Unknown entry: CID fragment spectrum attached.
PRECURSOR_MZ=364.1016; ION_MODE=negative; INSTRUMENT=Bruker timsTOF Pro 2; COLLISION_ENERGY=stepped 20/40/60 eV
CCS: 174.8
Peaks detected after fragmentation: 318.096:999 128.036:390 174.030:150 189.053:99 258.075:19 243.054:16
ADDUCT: [M+HCOO]-
FORMULA: C14H16F3NO4
GROUPS: amide, alcohol, methoxy, benzene ring, trifluoromethyl
SMILES: COC(C(=O)NC1COCC1O)c1ccccc1C(F)(F)F
